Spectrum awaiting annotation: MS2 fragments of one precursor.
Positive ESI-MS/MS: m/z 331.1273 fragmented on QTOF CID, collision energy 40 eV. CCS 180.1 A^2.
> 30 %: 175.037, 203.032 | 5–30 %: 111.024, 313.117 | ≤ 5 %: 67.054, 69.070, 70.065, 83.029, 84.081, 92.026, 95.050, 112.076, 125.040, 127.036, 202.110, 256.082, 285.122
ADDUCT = [M+H]+
FORMULA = C15H17F3N2O3
SMILES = O=C1CCCC(CNC(=O)c2cccc(OCC(F)(F)F)c2)N1
